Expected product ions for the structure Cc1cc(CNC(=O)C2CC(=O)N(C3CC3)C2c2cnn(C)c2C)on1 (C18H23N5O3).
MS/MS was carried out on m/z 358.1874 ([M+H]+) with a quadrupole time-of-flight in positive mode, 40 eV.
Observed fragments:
96.0451:36[C5H6NO+] 96.0816:28[C6H10N+] 109.0767:28[C6H9N2+] 122.0606:16[C7H8NO+] 124.0767:24[C7H10NO+] 133.0769:51[C8H9N2+] 135.0926:91[C8H11N2+] 149.0716:24[C8H9N2O+] 161.0716:100[C9H9N2O+] 163.0875:25[C9H11N2O+] 164.1189:37[C9H14N3+] 175.1236:19[C11H15N2+] 190.0984:25[C10H12N3O+] 218.1293:39[C12H16N3O+] 219.1259:21[C11H15N4O+] 246.1242:16[C13H16N3O2+]
